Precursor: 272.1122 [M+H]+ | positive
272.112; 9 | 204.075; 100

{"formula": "C11H12F3N5", "rdbe": "7", "groups": "pyrazole, pyrimidine, trifluoromethyl", "smiles": "CC(Cn1cccn1)Nc1nccc(C(F)(F)F)n1", "instrument": "Bruker timsTOF Pro 2", "collision_energy": "20 eV", "ccs": "149.4"}
